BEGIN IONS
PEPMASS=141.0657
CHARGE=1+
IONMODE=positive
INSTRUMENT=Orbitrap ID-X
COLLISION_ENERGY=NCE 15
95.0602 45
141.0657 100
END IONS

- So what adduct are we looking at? [M+H]+
- Candidate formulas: C6H8N2O2 (-1.1 ppm)
- Best-fit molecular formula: C6H8N2O2
- Can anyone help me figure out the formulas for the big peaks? 95.0602 C5H7N2+
- What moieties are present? carboxylic acid, pyrazole
- Translate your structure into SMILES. Cn1cc(CC(=O)O)cn1
